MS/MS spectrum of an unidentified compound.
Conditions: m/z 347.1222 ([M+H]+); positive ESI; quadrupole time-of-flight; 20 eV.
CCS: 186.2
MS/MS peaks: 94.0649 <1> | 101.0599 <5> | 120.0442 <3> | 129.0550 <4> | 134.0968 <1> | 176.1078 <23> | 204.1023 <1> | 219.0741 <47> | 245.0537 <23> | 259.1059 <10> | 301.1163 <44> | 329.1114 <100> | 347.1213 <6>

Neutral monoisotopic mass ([M+H]+): 347.1222 - 1.0073 = 346.1149 Da
Formula: C15H17F3N2O4, +2.5 ppm, RDBE 7 (one of 90 candidates at 10 ppm).
Fragment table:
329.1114 C15H16F3N2O3+, loss of water (H2O)
301.1163 C14H16F3N2O2+, loss of formic acid (or H2O + CO) (CH2O2)
259.1059 C12H14F3N2O+, loss of C3H4O3
245.0537 C10H8F3N2O2+, loss of C5H10O2
219.0741 C9H10F3N2O+, loss of C6H8O3
129.0550 C6H9O3+, loss of C9H9F3N2O
101.0599 C5H9O2+, loss of C10H9F3N2O2
Which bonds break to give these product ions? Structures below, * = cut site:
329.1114 *C(=O)C(C)(C)CC(=O)Nc1ccc(C(=O)NCC(F)(F)F)cc1
301.1163 *C(C)(C)CC(=O)Nc1ccc(C(=O)NCC(F)(F)F)cc1
245.0537 *C(=O)Nc1ccc(C(=O)NCC(F)(F)F)cc1
219.0741 *Nc1ccc(C(=O)NCC(F)(F)F)cc1
The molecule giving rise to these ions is CC(C)(CC(=O)Nc1ccc(C(=O)NCC(F)(F)F)cc1)C(=O)O (C15H17F3N2O4).
